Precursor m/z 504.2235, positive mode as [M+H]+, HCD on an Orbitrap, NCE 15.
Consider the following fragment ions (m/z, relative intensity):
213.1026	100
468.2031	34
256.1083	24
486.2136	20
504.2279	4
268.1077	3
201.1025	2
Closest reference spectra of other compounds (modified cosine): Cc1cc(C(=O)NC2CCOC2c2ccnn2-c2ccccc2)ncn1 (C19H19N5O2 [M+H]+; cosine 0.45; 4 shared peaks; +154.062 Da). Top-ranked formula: C27H29N5O5. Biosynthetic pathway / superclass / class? Alkaloids / Anthranilic acid alkaloids. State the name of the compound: Scequinadoline I. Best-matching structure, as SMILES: CC(C)C1(O)NC(=O)C(CC2(O)c3ccccc3N3C(=O)C(C)(C)NC32)n2c1nc1ccccc1c2=O.
